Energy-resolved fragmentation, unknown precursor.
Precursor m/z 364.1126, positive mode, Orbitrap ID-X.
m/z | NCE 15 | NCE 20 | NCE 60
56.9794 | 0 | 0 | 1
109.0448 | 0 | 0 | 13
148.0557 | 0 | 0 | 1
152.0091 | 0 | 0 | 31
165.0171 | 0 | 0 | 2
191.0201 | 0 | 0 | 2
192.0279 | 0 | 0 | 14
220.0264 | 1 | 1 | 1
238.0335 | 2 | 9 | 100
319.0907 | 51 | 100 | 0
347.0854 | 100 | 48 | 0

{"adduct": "[M+H]+", "fragments": "347.0854 C17H16FN2O3S+, 319.0907 C16H16FN2O2S+, 192.0279 C10H7FNS+, 109.0448 C7H6F+", "formula": "C17H18FN3O3S", "smiles": "CC1OCCN(C(=O)c2csc(Cc3ccccc3F)n2)C1C(N)=O"}
